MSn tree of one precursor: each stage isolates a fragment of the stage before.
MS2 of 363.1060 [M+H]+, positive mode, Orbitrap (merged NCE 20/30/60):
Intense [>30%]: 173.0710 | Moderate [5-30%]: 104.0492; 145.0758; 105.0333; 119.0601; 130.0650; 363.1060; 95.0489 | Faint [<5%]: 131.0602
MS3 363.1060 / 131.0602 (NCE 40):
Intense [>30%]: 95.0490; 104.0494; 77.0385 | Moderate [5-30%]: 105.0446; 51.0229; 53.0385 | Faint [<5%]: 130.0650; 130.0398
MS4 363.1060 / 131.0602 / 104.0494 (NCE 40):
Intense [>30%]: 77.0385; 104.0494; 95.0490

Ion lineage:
C17H14F3N4O2+, minus C9H7F3N2O2 gives C8H7N2+, minus CHN gives C7H6N+
Give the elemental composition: C17H13F3N4O2
Elucidated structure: O=C(NCCc1nnc(-c2ccccc2)o1)c1ccnc(C(F)(F)F)c1
